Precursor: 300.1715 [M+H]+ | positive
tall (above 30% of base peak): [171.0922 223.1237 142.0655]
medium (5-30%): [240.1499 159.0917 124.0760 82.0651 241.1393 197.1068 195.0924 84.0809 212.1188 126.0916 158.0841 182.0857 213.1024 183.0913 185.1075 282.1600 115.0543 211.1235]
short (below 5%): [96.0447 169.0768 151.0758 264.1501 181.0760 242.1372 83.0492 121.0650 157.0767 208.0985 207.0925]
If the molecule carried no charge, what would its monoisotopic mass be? 299.1634. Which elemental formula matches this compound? C17H21N3O2. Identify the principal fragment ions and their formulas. 223.1237 C15H15N2+, 171.0922 C11H11N2+, 142.0655 C10H8N+. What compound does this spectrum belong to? N-{1-[3-(hydroxymethyl)quinolin-2-yl]piperidin-3-yl}acetamide. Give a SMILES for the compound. c1ccc2cc(CO)c(N3CCCC(NC(C)=O)C3)nc2c1. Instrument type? Bruker timsTOF Pro 2. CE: 40 eV. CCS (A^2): 167.7.
